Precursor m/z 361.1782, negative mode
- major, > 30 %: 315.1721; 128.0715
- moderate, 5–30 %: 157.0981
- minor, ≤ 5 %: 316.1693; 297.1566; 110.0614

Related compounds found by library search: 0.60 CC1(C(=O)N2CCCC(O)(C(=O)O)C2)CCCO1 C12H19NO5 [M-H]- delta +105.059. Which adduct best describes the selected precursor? [M+HCOO]-. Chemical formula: C18H24N2O3. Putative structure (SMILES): NC(=O)C1(CNC(=O)Cc2ccc3c(c2)CCC3)CCOCC1. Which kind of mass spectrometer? Bruker timsTOF Pro 2. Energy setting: 20/40/60 eV combined. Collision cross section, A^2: 188.7.
